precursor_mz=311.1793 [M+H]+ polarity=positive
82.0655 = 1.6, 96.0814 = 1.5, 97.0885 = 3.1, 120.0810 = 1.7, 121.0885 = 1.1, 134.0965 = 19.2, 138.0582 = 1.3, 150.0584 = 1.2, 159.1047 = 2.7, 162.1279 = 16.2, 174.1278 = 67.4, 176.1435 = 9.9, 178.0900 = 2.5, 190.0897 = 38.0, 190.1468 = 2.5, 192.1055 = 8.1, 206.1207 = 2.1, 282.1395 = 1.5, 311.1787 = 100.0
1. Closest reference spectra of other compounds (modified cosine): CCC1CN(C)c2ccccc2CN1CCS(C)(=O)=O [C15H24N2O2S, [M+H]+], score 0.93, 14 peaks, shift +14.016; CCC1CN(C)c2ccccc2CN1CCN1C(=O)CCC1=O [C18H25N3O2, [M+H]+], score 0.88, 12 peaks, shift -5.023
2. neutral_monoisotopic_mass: 310.1715
3. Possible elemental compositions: C24H22 (-0.4 ppm), C16H26N2O2S (+1.7 ppm), C15H28ClFO3 (+3.0 ppm), C14H28FO4P (+3.5 ppm), C13H24F2N2O4 (+5.2 ppm); 26 CHNOPSFCl formulas within 10 ppm
4. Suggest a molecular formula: C16H26N2O2S
5. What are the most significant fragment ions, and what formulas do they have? 190.0897 C8H16NO2S+, 176.1435 C12H18N+, 174.1278 C12H16N+, 162.1279 C11H16N+, 134.0965 C9H12N+
6. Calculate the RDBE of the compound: 5
7. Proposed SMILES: CCC1CN(C)c2ccccc2CN1CCS(=O)(=O)CC
8. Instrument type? Bruker timsTOF Pro 2
9. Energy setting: 20 eV
10. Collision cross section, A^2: 168.1
